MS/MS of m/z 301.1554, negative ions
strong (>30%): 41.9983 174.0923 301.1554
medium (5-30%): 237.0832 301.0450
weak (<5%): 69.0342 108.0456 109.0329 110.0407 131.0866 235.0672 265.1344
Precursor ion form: [M-H]-
Neutral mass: 302.1630
Formula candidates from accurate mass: C17H22N2O3 (-1.2 ppm), C13H26F3O2P (+1.4 ppm), C12H23ClN6O (+1.6 ppm), C14H23FN2O4 (-5.0 ppm); 14 CHNOPSFCl formulas within 5 ppm
Which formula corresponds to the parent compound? C17H22N2O3
Fragment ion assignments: 265.1344 C17H17N2O-, 174.0923 C11H12NO-, 41.9983 CNO-
Annotated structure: NC(=O)C1(O)CCN(C(=O)C2(Cc3ccccc3)CC2)CC1
Which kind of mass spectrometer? Orbitrap ID-X, MSn scans merged into one pseudo-MS2
Energy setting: stepped or merged NCE 20/30/40/60
